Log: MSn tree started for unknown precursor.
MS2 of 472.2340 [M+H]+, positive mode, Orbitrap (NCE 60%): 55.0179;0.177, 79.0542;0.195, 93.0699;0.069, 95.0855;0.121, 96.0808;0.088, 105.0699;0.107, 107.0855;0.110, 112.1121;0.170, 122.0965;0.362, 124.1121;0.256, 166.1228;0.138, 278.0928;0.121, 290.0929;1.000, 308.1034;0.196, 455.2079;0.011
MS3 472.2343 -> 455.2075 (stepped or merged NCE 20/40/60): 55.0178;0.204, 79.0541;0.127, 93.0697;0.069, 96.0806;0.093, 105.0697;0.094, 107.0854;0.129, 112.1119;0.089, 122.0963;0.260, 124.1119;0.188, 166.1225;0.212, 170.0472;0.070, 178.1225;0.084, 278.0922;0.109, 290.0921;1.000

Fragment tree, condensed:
C27H30N5O3+ -(H3N)-> C27H27N4O3+
Proposed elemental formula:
C27H29N5O3
Predicted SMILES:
c1ccccc1Oc1ccc(-c2nn3c(c2C(N)=O)NCCC3C2CCN(C(=O)C=C)CC2)cc1
What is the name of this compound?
Zanubrutinib
